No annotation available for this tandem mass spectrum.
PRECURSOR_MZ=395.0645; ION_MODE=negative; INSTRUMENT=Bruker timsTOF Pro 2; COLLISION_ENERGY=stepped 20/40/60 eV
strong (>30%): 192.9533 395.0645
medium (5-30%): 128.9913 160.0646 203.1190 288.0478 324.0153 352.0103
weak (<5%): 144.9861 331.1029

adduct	[M-H]-
formula	C18H18ClFN2O3S
smiles	CCCN1C(=O)CCc2cc(NS(=O)(=O)c3ccc(Cl)c(F)c3)ccc21
